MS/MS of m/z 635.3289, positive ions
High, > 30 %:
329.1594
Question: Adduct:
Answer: [2M+Na]+
Question: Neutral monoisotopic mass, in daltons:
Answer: 306.1692
Question: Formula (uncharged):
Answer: C15H22N4O3
Question: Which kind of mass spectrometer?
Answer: Bruker timsTOF Pro 2
Question: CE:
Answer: stepped 20/40/60 eV
Question: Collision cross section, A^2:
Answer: 239.1
